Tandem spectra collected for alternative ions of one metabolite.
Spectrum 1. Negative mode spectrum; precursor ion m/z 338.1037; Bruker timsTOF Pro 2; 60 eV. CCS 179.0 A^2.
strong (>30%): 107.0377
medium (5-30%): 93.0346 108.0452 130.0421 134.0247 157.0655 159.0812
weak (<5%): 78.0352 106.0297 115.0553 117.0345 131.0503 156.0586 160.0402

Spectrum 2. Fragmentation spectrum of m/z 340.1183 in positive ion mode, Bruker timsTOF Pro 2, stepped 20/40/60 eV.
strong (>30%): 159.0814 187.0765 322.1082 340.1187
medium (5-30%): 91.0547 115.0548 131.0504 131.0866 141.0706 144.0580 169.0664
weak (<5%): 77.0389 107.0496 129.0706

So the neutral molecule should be 339.1110 from 338.1037 as [M-H]-, 339.1110 from 340.1183 as [M+H]+.
- Provide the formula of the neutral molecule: C19H17NO5
- Fragment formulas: from the [M+H]+ precursor, 322.1082 C19H16NO4+, 187.0765 C12H11O2+, 159.0814 C11H11O+, 141.0706 C11H9+, 115.0548 C9H7+
- Molecular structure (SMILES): O=C(O)c1cc(NC(=O)C2CC23CCOc2ccccc23)ccc1O
